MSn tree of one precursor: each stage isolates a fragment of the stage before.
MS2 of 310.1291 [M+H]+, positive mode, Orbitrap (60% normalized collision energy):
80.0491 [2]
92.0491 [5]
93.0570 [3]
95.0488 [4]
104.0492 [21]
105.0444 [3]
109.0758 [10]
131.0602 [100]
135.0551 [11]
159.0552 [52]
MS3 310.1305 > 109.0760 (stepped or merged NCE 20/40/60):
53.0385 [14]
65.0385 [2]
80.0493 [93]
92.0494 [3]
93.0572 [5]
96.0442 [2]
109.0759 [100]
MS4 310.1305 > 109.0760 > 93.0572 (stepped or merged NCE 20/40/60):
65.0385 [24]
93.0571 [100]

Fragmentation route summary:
C16H16N5O2+ -(C10H7N3O2)-> C6H9N2+ -(H2N)-> C6H7N+
Give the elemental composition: C16H15N5O2. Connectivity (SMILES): O=C(NCc1cccnc1)NCc1nccnc1-c1ccco1.
